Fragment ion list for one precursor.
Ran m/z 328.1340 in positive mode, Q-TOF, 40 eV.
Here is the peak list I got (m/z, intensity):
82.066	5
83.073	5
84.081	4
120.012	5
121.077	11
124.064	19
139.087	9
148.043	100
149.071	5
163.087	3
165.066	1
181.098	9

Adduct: [M+H]+
Formula: C14H21N3O4S
Smiles: COc1ncc(C)cc1NC(=O)CC1CS(=O)(=O)CCN1C
